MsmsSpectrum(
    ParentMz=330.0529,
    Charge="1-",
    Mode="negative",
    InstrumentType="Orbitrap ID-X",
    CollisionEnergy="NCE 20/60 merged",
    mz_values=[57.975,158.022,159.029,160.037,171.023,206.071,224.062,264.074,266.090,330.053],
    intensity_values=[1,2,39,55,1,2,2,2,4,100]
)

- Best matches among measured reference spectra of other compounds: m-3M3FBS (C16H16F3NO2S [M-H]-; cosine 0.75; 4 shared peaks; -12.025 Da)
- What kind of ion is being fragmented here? [M-H]-
- State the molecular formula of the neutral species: C13H12F3N3O2S
- Anyone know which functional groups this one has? aniline nitrogen, sulfonamide, benzene ring, trifluoromethyl
- SMILES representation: Nc1ccc(S(=O)(=O)Nc2cccc(C(F)(F)F)c2)cc1N
- Library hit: 3,4-Diamino-N-(3-trifluoromethylphenyl)-benzenesulfonamide
